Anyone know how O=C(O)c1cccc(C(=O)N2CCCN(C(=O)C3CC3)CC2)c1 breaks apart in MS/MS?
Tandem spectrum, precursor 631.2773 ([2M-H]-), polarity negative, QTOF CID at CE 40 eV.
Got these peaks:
203.120 : 0.02 C12H15N2O-; 271.146 : 0.12 C16H19N2O2-; 315.135 : 1.00 C17H19N2O4-
